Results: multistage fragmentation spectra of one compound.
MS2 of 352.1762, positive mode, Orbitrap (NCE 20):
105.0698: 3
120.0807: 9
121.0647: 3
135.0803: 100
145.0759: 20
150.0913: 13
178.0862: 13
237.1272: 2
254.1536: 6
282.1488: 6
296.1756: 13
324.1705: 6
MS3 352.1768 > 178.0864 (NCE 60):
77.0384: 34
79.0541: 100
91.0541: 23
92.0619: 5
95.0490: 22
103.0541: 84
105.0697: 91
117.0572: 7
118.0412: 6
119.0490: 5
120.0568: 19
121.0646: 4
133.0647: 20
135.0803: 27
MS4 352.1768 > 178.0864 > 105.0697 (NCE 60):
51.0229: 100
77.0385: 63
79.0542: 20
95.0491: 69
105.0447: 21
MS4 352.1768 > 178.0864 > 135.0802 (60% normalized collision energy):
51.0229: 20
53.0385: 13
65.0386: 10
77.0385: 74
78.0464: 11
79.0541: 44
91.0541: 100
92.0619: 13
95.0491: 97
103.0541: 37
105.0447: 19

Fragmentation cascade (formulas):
C19H22N5O2+ -(C9H10N4)-> C10H12NO2+ -(C2H3NO2)-> C8H9+
C19H22N5O2+ -(C9H10N4)-> C10H12NO2+ -(CHNO)-> C9H11O+
ADDUCT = [M+H]+
FORMULA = C19H21N5O2
SMILES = COc1ccc(CCNC(=O)C(Cc2ccccc2)n2cnnn2)cc1
